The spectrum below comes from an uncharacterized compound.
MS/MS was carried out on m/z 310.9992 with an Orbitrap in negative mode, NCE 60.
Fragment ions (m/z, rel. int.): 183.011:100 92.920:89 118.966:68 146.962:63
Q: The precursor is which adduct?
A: [M+Cl]-
Q: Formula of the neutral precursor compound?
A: C13H9ClN2O3
Q: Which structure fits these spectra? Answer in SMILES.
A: O=C(Nc1ccccc1)c1cc([N+](=O)[O-])ccc1Cl
